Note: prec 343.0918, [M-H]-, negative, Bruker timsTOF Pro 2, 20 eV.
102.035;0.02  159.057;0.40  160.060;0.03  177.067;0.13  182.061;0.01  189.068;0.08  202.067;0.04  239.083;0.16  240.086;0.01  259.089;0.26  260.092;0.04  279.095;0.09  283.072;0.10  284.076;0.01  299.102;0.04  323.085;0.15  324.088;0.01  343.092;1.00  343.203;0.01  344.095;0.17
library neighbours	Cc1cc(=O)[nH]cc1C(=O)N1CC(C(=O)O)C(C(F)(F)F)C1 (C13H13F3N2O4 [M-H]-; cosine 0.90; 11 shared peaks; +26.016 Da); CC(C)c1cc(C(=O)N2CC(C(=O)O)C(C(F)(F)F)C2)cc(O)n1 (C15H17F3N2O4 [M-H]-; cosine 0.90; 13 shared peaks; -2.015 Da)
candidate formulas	C15H15F3N2O4 (+2.0 ppm), C13H20F3O5P (-2.8 ppm), C12H19ClF6O2 (+3.8 ppm), C13H23F2O4PS (-9.3 ppm); 94 CHNOPSFCl formulas within 10 ppm
formula	C15H15F3N2O4
fragments	323.085 C15H13F2N2O4-; 259.089 C14H12FN2O2-; 239.083 C14H11N2O2-; 177.067 C9H9N2O2-; 159.057 C9H7N2O-
smiles	CNC(=O)c1cccc(C(=O)N2CC(C(=O)O)C(C(F)(F)F)C2)c1
